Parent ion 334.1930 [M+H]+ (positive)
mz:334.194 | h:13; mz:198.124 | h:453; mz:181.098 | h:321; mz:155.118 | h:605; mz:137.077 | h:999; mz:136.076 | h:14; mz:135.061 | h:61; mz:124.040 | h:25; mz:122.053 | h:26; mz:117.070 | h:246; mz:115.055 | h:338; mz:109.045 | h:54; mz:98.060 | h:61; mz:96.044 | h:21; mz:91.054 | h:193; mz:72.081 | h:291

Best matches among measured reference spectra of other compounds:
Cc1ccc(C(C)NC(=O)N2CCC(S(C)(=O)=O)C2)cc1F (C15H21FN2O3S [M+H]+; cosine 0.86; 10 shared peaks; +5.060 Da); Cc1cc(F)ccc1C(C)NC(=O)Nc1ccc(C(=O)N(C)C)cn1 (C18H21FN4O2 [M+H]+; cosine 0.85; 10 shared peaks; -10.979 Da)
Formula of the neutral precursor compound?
C18H24FN3O2
Give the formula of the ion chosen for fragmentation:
C18H25FN3O2+
Main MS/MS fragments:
198.124 C9H16N3O2+, 181.098 C9H13N2O2+, 155.118 C8H15N2O+, 137.077 C9H10F+, 115.055 C9H7+
Diagnostic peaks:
109.045 = fluorobenzyl, 91.054 = benzyl/tropylium
What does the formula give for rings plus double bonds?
8
Inferred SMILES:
Cc1ccc(C(C)NC(=O)NCC2CC(=O)N(C3CC3)C2)cc1F
Instrument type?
Bruker timsTOF Pro 2
Collision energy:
stepped 20/40/60 eV
Collision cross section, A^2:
172.2
